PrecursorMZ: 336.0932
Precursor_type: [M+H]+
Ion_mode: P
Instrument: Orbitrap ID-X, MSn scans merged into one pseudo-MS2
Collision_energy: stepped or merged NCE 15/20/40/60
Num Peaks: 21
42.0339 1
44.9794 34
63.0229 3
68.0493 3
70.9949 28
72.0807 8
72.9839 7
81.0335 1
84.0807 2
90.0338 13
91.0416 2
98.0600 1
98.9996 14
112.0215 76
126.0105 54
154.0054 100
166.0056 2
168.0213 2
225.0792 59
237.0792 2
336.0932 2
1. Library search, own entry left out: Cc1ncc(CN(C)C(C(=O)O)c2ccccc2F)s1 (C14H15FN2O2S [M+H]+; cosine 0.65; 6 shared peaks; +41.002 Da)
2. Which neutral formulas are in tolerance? C16H18ClN3OS (0.0 ppm), C9H17F4N5S2 (-0.7 ppm), C13H13N5O6 (-2.0 ppm), C13H16ClF6N (-4.8 ppm); 37 CHNOPSFCl formulas within 5 ppm
3. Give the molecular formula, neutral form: C16H18ClN3OS
4. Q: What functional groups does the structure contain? amide, aniline nitrogen, benzene ring, pyrrolidine, thiazole, aryl chloride
5. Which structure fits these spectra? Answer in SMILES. c1(C(=O)N2CCCC2)cc(Cl)ccc1NCc1cnc(C)s1
